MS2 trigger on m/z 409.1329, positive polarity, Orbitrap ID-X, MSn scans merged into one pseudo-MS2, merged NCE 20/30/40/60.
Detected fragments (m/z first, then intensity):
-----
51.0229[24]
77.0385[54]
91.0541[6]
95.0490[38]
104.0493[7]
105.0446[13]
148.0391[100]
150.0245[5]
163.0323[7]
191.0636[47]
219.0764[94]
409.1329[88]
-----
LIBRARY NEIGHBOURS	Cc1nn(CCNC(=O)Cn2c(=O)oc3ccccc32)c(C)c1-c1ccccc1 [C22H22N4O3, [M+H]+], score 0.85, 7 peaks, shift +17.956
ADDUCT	[M+H]+
FORMULA	C21H20N4O3S
FRAGMENTS	219.0764 C11H11N2O3+; 191.0636 C10H11N2S+; 163.0323 C8H7N2S+; 150.0245 C7H6N2S+; 148.0391 C8H6NO2+; 105.0446 C6H5N2+; 104.0493 C7H6N+; 77.0385 C6H5+
SMILES	O=C(Cn1c(=O)oc2ccccc21)NCCn1nc(-c2cccs2)cc1C1CC1
